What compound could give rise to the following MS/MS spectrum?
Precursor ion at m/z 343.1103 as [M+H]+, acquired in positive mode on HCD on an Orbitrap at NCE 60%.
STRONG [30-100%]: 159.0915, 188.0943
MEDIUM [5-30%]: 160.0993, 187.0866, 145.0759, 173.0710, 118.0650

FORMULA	C18H18N2O3S
SMILES	n1c(CS(=O)(=O)c2ccc(C)cc2)c(=O)[nH]c2cc(C)c(C)cc12
